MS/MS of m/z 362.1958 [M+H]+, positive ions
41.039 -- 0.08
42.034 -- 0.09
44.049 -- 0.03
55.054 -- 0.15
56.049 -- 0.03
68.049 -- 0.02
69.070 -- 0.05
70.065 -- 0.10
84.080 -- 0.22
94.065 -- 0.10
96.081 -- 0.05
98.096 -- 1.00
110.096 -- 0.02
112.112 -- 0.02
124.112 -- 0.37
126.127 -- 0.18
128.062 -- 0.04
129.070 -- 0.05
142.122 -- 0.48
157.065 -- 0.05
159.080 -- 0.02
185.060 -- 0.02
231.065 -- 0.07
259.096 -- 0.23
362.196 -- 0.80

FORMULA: C20H27NO5
PRECURSOR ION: C20H28NO5+
FRAGMENTS: 142.122 C8H16NO+; 124.112 C8H14N+; 98.096 C6H12N+
DIAGNOSTIC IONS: 84.080 = tetrahydropyridinium (piperidine type)
RDBE: 8
SMILES: CCOC(=O)c1oc2cccc(OCC(O)CN3CCCCC3)c2c1C
INSTRUMENT: Orbitrap ID-X, MSn scans merged into one pseudo-MS2
COLLISION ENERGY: NCE 20/40/45/60 merged
